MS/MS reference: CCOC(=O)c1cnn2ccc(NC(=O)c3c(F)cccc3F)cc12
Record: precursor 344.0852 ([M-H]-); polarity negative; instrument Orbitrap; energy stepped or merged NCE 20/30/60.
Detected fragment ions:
# big peaks (> 30 %)
93.0142 / 113.0204 / 230.0567 / 344.0849
# small peaks (≤ 5 %)
158.0361 / 184.0152
